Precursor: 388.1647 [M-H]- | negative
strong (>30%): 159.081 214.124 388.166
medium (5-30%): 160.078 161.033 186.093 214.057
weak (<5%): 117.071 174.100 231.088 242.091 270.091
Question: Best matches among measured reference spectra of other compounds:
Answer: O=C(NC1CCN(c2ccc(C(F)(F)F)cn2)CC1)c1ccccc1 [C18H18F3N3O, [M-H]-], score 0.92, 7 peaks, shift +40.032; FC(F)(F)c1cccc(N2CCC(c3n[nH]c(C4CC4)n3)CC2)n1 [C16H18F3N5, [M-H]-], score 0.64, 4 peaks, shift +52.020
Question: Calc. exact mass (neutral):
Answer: 389.1715
Question: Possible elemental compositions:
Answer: C21H22F3N3O (+1.2 ppm), C11H20F5N9O (+2.3 ppm), C23H23N3O3 (-5.0 ppm), C17H31Cl2F2NO2 (+5.1 ppm); 88 CHNOPSFCl formulas within 10 ppm
Question: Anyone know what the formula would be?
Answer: C21H22F3N3O
Question: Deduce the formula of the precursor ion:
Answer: C21H21F3N3O-
Question: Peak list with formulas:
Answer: 214.124 C14H16NO-, 186.093 C12H12NO-, 161.033 C6H4F3N2-, 160.078 C10H10NO-, 159.081 C11H11O-
Question: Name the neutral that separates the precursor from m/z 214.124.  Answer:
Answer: C7H5F3N2
Question: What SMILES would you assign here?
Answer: c1cc(C(=O)NC2CCN(c3ccc(C(F)(F)F)cn3)CC2)cc2c1CCC2
Question: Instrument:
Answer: Bruker timsTOF Pro 2
Question: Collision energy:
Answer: 40 eV
Question: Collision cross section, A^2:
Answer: 202.9
